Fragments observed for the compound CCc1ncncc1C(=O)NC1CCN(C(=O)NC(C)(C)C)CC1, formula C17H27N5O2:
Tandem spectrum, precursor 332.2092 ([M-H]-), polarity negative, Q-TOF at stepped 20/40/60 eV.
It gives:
abundant, 30-100%: 233.1413 [C12H17N4O-]
less abundant, 5-30%: 107.0617 [C6H7N2-]
CCS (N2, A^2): 193.0
